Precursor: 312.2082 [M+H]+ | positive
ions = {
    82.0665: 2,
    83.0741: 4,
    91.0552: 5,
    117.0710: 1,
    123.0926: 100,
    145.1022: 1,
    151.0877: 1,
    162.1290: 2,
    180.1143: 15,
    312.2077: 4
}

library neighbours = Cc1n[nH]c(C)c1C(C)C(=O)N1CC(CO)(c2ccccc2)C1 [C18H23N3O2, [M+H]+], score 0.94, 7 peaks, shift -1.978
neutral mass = 311.1998
formula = C19H25N3O
precursor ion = C19H26N3O+
fragments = 180.1143 C9H14N3O+, 123.0926 C7H11N2+, 91.0552 C7H7+, 83.0741 C5H9N+
rdbe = 9
groups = amide, benzene ring, pyrazole
smiles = CCC1(c2ccccc2)CN(C(=O)C(C)c2c(C)n[nH]c2C)C1
instrument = Bruker timsTOF Pro 2
collision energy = 40 eV
